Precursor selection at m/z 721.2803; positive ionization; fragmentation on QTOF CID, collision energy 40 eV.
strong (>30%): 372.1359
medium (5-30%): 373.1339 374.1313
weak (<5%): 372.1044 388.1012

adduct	[2M+Na]+
neutral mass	349.1460
formula	C17H23N3O3S
precursor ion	C34H46N6NaO6S2+
